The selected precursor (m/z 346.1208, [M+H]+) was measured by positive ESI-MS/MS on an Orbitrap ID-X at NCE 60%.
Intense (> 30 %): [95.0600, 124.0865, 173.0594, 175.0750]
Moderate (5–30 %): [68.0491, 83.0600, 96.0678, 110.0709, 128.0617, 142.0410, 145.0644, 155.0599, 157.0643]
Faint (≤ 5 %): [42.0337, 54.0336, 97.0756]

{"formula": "C17H19N3O3S", "smiles": "COc1ccc(S(=O)(=O)N(C)Cc2cnn(C)c2)c2ccccc12"}
